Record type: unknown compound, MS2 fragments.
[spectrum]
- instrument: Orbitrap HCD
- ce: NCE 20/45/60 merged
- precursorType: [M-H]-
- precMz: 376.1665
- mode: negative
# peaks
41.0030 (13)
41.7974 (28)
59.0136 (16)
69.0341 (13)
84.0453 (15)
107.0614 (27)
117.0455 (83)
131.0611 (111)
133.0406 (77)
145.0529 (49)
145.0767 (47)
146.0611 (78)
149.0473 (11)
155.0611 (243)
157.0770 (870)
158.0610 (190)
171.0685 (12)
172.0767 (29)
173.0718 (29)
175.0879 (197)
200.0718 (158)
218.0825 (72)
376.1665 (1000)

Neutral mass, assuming [M-H]-: 376.1665 + 1.0073 = 377.1738 Da.
Candidates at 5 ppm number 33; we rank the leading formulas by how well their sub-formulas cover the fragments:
C22H23N3O3 -0.4 ppm, 98%
C15H23N9OS -2.3 ppm, 98%
C19H24FN3O4 -3.5 ppm, 98%
C16H24N7O2P +2.3 ppm, 96%
Coverage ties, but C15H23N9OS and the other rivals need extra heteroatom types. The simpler C22H23N3O3 is right (-0.4 ppm; RDBE 13).
Reading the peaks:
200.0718 C12H10NO2-, loss of C10H12N2O
175.0879 C10H11N2O-, loss of C12H11NO2
158.0610 C10H8NO-, loss of C12H14N2O2
157.0770 C10H9N2-, loss of C12H13NO3
155.0611 C10H7N2-, loss of C12H15NO3
146.0611 C9H8NO-, loss of C13H14N2O2
133.0406 C7H5N2O-, loss of C15H17NO2
131.0611 C8H7N2-, loss of C14H15NO3
117.0455 C7H5N2-, loss of C15H17NO3
The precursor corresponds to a C22H23N3O3 species with structure C1CCC(=O)N1c1ccccc1NC(=O)CCCc1ccc2c(c1)CC(=O)N2.
